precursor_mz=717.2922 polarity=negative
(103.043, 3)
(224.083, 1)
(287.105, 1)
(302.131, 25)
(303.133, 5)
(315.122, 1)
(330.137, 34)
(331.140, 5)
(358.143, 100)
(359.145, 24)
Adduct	[2M-H]-
Neutral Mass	359.1495
Formula	C19H17N7O
Precursor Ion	C38H33N14O2-
Fragments	358.143 C19H16N7O-, 103.043 C7H5N-
Groups	amide; benzene ring; pyrazole
Smiles	Cc1nn(-c2ccccc2)c(C)c1C(=O)Nc1cccc(-c2nnn[nH]2)c1
Instrument	Bruker timsTOF Pro 2
Collision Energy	40 eV
Ccs	277.8
